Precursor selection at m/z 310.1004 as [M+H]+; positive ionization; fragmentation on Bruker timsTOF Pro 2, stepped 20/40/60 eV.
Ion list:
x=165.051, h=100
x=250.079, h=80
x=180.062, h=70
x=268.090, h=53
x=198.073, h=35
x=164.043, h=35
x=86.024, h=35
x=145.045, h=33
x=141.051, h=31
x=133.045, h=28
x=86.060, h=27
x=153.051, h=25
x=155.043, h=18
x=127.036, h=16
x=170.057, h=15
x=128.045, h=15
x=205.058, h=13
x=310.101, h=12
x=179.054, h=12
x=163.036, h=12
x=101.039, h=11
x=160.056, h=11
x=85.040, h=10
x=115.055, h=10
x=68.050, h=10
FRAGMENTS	268.090 C12H12F2N3O2+; 250.079 C12H10F2N3O+; 198.073 C10H10F2NO+; 180.062 C10H8F2N+; 165.051 C10H7F2+; 164.043 C10H6F2+; 145.045 C10H6F+; 86.024 C3H4NO2+
FORMULA	C14H13F2N3O3
RDBE	9
SMILES	Cc1nc(C(=O)N2CC(O)CC2c2ccc(F)c(F)c2)no1
